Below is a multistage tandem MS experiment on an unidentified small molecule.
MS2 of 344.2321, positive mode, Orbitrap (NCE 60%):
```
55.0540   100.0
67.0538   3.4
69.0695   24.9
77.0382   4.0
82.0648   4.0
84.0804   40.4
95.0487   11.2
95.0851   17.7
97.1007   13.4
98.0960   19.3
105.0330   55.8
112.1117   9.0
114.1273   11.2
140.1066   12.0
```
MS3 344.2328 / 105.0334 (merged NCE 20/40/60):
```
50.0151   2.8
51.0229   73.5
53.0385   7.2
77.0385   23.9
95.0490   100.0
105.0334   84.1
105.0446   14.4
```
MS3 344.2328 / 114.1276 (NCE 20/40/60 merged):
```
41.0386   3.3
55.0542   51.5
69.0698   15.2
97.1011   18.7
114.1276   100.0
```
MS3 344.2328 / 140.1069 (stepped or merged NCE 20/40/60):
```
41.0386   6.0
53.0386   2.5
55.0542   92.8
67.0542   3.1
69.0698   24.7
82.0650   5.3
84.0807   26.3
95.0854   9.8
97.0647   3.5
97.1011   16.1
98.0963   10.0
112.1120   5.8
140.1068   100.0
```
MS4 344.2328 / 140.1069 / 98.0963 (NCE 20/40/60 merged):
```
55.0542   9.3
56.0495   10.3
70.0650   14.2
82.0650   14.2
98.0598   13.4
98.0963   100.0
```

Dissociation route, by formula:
C20H30N3O2+, minus C13H25N3O gives C7H5O+
C20H30N3O2+, minus C13H14N2O2 gives C7H16N+
C20H30N3O2+, minus C12H16N2O gives C8H14NO+, minus C2H2O gives C6H12N+
- What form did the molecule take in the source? [M+H]+
- Composition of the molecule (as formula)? C20H29N3O2
- Any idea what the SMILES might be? CC(C)C1CCCN1C(=O)NC1CCN(C(=O)c2ccccc2)CC1
